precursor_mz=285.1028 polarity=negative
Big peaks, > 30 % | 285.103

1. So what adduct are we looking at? [M-H]-
2. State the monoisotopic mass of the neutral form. 286.1100
3. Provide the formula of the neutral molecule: C11H18N4O3S
4. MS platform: Orbitrap ID-X
5. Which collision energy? NCE 20%
